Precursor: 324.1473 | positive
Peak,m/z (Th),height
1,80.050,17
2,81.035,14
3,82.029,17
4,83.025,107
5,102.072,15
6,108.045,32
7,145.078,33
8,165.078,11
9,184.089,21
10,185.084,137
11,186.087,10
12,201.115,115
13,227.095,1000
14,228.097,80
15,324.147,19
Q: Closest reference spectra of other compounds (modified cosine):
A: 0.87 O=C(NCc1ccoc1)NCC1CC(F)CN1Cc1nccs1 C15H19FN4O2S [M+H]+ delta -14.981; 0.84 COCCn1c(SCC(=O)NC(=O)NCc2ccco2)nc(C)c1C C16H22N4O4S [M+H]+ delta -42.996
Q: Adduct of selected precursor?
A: [M+H]+
Q: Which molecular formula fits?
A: C14H18FN5O3
Q: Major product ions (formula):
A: 227.095 C9H12FN4O2+, 201.115 C8H14FN4O+, 185.084 C7H10FN4O+, 145.078 C6H10FN2O+
Q: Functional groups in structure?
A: urea; pyrrolidine; furan
Q: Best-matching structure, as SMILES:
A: Cc1nnc(N2CC(F)CC2CNC(=O)NCc2ccoc2)o1
Q: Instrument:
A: Bruker timsTOF Pro 2
Q: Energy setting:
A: 20/40/60 eV combined
Q: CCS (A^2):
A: 174.9
